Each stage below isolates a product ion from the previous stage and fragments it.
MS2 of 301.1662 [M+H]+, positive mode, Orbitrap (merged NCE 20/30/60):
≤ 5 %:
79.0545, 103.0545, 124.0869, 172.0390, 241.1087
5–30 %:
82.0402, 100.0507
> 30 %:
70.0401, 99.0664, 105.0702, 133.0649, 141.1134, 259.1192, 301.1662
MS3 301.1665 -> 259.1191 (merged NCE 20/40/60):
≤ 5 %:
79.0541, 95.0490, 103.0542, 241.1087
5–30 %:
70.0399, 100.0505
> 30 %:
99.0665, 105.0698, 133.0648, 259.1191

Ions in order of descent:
C16H21N4O2+ -(C3H6)-> C13H15N4O2+
Q: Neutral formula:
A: C16H20N4O2
Q: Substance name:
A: N-{[4-(propan-2-yl)-4H-1,2,4-triazol-3-yl]methyl}-3,4-dihydro-2H-1-benzopyran-4-carboxamide
Q: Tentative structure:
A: CC(C)n1cnnc1CNC(=O)C1CCOc2ccccc21
